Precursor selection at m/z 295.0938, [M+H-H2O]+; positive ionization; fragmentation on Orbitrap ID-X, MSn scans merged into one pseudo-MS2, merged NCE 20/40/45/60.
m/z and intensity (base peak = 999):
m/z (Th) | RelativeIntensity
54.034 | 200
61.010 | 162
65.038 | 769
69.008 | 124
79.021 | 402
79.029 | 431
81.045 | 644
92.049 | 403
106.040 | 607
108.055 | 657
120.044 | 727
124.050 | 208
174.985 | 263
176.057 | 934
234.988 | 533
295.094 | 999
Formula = C14H12N6O3
Groups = carboxylic acid; aniline nitrogen; benzene ring; pyrimidine
Smiles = Nc1nc(=O)c2nc(CNc3ccc(C(=O)O)cc3)cnc2[nH]1
